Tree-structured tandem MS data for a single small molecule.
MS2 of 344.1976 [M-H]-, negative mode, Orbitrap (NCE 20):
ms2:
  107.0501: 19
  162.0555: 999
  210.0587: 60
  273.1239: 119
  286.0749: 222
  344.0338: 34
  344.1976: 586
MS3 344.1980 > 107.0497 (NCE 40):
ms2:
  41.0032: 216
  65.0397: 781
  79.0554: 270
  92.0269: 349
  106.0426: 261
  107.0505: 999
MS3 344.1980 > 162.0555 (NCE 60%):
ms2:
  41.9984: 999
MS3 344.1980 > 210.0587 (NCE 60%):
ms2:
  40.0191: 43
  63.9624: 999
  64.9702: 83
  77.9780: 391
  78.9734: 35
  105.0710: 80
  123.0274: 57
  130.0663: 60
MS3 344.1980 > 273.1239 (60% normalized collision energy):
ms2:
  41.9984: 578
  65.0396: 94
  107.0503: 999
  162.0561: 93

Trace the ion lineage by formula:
C19H26N3O3- -(C12H19N3O2)-> C7H7O-
C19H26N3O3- -(C10H18N2O)-> C9H8NO2-
C19H26N3O3- -(C4H9N)-> C15H17N2O3-
1. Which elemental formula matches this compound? C19H27N3O3
2. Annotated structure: O=C(NCCc1cccc(O)c1)N1CCC(C(=O)N2CCCC2)CC1
